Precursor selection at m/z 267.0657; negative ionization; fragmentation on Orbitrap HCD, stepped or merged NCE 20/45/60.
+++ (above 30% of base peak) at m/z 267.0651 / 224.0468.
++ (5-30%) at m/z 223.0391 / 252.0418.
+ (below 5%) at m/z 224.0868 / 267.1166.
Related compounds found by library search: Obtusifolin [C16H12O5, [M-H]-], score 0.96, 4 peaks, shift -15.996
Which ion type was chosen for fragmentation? [M-H]-
Elemental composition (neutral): C16H12O4
Determine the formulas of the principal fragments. 252.0418 C15H8O4-, 224.0468 C14H8O3-, 223.0391 C14H7O3-
Superclass/class: Anthracenes
Which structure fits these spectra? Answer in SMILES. COc1c(C)c(O)cc2c1C(=O)c1ccccc1C2=O
So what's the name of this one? Rubiadin 1-methyl ether
